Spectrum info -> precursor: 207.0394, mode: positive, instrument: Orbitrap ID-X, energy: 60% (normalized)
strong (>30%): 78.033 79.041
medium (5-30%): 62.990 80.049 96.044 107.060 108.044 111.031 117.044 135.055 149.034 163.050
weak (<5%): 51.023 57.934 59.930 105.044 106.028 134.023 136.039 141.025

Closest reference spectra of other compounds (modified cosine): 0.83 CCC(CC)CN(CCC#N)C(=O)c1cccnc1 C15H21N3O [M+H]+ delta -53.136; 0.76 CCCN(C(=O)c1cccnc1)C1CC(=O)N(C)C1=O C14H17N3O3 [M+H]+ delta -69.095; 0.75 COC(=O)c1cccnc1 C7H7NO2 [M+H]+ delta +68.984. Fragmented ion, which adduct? [M+H]+. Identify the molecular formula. C9H6N2O4. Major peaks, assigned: 149.034 C7H5N2O2+, 79.041 C5H5N+, 78.033 C5H4N+. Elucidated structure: O=C(O)CN1C(=O)c2ccncc2C1=O.
